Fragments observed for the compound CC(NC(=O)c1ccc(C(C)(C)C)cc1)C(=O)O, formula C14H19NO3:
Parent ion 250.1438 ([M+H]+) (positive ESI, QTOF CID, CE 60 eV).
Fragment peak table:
medium: 103.0537 79.0539 146.0717 115.0540 90.0468 116.0627
large: 118.0775 91.0547 117.0701 105.0702 77.0386
CCS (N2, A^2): 162.9
